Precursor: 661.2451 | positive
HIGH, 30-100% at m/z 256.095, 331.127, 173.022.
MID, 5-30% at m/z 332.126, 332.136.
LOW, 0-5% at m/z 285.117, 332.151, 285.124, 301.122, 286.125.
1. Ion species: [2M+H]+
2. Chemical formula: C15H17F3N2O3
3. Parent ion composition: C30H35F6N4O6+
4. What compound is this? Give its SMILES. O=C(O)CNC1(C)CCN(C(=O)c2cccc(C(F)(F)F)c2)C1
5. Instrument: Bruker timsTOF Pro 2
6. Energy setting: 40 eV
7. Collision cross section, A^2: 235.6
